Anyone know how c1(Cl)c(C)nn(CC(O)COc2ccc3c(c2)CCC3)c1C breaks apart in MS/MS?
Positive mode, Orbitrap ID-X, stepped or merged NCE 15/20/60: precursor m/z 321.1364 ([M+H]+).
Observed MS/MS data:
57.0333,23 91.0538,25 117.0695,74 131.0368,138 143.0368,323 145.0644,30 145.1009,31 169.0525,81 173.0960,23 187.0631,478 321.1363,1000
